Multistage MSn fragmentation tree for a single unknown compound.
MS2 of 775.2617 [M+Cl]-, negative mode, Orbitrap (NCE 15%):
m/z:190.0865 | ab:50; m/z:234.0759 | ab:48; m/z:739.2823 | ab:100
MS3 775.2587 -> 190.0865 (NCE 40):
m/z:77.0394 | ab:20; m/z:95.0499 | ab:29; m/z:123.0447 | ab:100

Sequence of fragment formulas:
C37H48ClN4O8S2- -(C26H36ClN3O6S2)-> C11H12NO2-
Predicted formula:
C37H48N4O8S2
Identify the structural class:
Carboxylic acids and derivatives / Amino acids, peptides, and analogues
Predicted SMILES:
CCCCC1(CCCC)CN(c2ccccc2)c2cc(SC)c(OCC(=O)NC(C(=O)NC(CC)C(=O)O)c3ccc(O)cc3)cc2S(=O)(=O)N1
Substance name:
Odevixibat
